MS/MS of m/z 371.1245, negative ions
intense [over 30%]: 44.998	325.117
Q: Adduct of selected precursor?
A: [M+HCOO]-
Q: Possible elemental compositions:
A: C10H19F5N2O4 (-0.6 ppm), C15H22ClF3O2 (+0.8 ppm), C18H18N2O4 (-1.1 ppm), C9H20FN6O4P (-1.4 ppm), C8H20Cl2N10 (+4.1 ppm); 27 CHNOPSFCl formulas within 5 ppm
Q: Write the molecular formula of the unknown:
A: C18H18N2O4
Q: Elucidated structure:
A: N1(C(=O)COc2ccccc2OC)c2ccccc2CC1C(N)=O
Q: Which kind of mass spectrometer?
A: Orbitrap ID-X
Q: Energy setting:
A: NCE 15%
